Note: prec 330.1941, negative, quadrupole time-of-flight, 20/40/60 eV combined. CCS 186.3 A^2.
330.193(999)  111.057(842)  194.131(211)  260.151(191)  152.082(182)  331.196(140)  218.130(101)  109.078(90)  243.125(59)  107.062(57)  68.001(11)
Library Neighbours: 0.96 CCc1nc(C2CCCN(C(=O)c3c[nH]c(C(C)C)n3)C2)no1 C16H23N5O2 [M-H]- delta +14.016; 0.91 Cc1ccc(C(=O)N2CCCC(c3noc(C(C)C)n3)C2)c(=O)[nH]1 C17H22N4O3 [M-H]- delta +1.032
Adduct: [M-H]-
Candidate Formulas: C9H27ClFN9O (+0.8 ppm), C17H25N5O2 (+1.7 ppm), C14H26FN5O3 (-1.8 ppm), C11H27F2N5O4 (-5.2 ppm), C16H29NO6 (+5.7 ppm); 16 CHNOPSFCl formulas within 10 ppm
Formula: C17H25N5O2
Rdbe: 8
Smiles: CC(C)c1nc(C(=O)N2CCCC(c3noc(C(C)C)n3)C2)c[nH]1
